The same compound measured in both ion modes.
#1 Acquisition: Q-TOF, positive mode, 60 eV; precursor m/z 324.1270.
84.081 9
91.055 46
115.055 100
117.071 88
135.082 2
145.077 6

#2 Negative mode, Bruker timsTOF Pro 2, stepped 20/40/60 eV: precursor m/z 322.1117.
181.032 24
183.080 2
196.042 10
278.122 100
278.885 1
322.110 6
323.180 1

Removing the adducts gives 323.1197 from 324.1270 as [M+H]+, 323.1190 from 322.1117 as [M-H]-.
What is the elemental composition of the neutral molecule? C16H21NO4S. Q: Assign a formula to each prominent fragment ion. from the [M-H]- precursor, 278.122 C15H20NO2S-, 196.042 C9H10NO2S-, 181.032 C9H9O2S-. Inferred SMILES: O=C(O)CC1CCCCN1S(=O)(=O)c1ccc2c(c1)CCC2.
